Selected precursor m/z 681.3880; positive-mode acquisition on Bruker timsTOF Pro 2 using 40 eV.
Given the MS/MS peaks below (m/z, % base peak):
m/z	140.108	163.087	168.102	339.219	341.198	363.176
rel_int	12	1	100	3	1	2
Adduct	[2M+H]+
Neutral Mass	340.1899
Formula	C19H24N4O2
Smiles	C1CCCN(CC(=O)Nc2c(C)n[nH]c2-c2ccccc2)C(=O)CC1
